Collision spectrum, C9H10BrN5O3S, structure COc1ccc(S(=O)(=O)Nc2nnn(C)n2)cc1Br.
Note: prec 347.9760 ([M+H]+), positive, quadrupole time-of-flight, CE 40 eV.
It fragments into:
strong (>30%): 185.9683 232.9272 [C7H6BrO2S+]
medium (5-30%): 78.0476 [C6H6+] 99.0549 154.9496 [C6H4Br+] 169.9364 170.9449 [C6H4BrO+] 184.9602 [C7H6BrO+] 200.9553 204.9308 [C6H6BrOS+]
weak (<5%): 107.0137 108.0562 126.0134 142.9504 [C5H4Br+] 162.0084 [C2H4N5O2S+] 212.9679
